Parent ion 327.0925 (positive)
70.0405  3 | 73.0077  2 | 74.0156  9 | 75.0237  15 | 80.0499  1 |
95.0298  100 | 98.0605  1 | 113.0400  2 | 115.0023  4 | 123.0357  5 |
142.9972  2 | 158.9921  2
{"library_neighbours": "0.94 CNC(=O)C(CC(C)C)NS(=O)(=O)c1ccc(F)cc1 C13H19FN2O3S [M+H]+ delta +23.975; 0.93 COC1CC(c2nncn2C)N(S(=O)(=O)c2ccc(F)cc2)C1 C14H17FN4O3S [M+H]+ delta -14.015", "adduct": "[M+H]+", "neutral_mass": "326.0849", "formula": "C13H15FN4O3S", "fragments": "115.0023 C5H4FS+, 95.0298 C6H4F+", "groups": "alcohol; sulfonamide; benzene ring; pyrrolidine; aryl fluoride", "smiles": "O=S(=O)(c1ccc(F)cc1)N1CCC(O)(Cn2ccnn2)C1", "instrument": "Bruker timsTOF Pro 2", "collision_energy": "60 eV", "ccs": "171.3"}
